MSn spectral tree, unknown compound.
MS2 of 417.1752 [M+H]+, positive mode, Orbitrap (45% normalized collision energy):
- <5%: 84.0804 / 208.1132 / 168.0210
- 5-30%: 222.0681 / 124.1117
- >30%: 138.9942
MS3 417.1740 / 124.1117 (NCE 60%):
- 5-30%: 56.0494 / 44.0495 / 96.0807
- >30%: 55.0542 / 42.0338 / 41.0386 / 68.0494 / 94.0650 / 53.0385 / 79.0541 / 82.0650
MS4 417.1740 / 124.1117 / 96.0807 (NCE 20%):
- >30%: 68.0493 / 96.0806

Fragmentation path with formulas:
C23H27ClFN2O2+, minus C15H13ClFNO2 gives C8H14N+, minus C2H4 gives C6H10N+
{"formula": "C23H26ClFN2O2", "smiles": "O=C(c1ccc(Cl)cc1)N1CCC(N2CCC(Oc3ccccc3F)CC2)CC1"}
